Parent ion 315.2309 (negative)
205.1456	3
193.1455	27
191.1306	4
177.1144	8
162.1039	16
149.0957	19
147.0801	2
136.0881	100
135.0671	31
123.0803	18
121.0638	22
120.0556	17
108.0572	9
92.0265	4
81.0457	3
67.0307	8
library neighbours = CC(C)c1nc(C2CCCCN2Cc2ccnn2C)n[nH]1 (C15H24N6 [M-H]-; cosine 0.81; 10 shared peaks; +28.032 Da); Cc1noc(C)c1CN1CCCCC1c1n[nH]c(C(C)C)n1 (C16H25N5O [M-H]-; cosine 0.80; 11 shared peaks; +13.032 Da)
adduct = [M-H]-
formula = C17H28N6
fragments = 193.1455 C10H17N4-, 162.1039 C9H12N3-, 149.0957 C8H11N3-, 136.0881 C7H10N3-, 135.0671 C6H7N4-, 123.0803 C6H9N3-, 121.0638 C6H7N3-, 120.0556 C6H6N3-
groups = tertiary amine, piperidine, imidazole
smiles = CC(C)c1nc(C2CCCCN2Cc2nccn2C(C)C)n[nH]1
instrument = Bruker timsTOF Pro 2
collision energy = 60 eV
ccs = 178.1
